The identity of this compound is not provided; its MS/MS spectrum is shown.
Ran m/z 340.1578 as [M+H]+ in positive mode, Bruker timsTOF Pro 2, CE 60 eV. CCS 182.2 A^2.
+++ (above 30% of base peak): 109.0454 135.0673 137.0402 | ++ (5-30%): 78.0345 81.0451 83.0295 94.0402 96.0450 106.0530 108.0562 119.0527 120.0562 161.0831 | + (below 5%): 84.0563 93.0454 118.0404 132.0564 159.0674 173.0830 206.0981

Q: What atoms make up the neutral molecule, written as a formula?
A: C18H18FN5O
Q: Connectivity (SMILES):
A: c1ccc(F)c(C)c1C(=O)N1CCC(Nc2ccc3nccn3n2)C1
